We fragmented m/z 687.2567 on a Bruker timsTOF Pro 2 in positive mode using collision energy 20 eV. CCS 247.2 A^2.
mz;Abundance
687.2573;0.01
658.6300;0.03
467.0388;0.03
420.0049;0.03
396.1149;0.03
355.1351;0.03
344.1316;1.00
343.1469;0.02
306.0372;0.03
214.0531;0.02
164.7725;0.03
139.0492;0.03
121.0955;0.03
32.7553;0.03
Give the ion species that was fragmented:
[2M+H]+
Mass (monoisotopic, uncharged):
343.1242
Determine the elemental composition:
C19H21NO3S
Enter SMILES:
Cc1ccc(S(C)(=O)=O)cc1C(=O)NC1(C)Cc2ccccc2C1
